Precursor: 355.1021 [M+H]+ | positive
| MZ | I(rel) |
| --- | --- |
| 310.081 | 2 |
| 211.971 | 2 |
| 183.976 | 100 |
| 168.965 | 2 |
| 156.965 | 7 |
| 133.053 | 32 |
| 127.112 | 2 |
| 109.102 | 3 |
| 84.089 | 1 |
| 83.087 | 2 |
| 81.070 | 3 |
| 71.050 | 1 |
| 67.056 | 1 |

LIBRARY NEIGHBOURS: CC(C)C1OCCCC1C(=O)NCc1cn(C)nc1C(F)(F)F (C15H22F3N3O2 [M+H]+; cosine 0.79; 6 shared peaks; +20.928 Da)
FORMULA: C16H23BrN2O2
GROUPS: amide, secondary amine, benzene ring, aryl bromide
SMILES: CC(CC1CCOCC1)NC(C(N)=O)c1cccc(Br)c1
INSTRUMENT: Bruker timsTOF Pro 2
COLLISION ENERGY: 40 eV
CCS: 176.2
